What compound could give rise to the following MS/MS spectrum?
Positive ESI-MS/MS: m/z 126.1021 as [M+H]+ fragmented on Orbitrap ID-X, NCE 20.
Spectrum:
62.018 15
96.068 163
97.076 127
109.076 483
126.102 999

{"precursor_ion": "C6H12N3+", "neutral_losses": "H3N (ammonia) to 109.076", "formula": "C6H11N3", "class": "Organoheterocyclic compounds > Azoles", "groups": "primary amine; imidazole", "smiles": "Cn1cncc1CCN", "name": "3-Methylhistamine"}
